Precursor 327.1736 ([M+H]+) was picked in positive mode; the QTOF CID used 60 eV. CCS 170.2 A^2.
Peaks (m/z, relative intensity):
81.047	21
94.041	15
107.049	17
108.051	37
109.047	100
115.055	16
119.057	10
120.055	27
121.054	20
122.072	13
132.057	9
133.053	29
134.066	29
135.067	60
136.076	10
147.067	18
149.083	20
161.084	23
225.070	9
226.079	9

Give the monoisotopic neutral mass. 326.1655
Composition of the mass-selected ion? C17H20FN6+
Annotated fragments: 115.055 C9H7+, 109.047 C7H6F+
m/z 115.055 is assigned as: C9H7+
Which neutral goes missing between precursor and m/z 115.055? C8H13FN6
Diagnostic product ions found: 109.047 = fluorobenzyl
Elemental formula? C17H19FN6
What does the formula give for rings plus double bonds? 11
Substructures: aniline nitrogen; benzene ring; piperidine; pyrimidine; aryl fluoride
Inferred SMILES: Cn1nnc2c(N3CCCCC3Cc3ccccc3F)ncnc21
Name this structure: 2-[(2-fluorophenyl)methyl]-1-{3-methyl-3H-[1,2,3]triazolo[4,5-d]pyrimidin-7-yl}piperidine
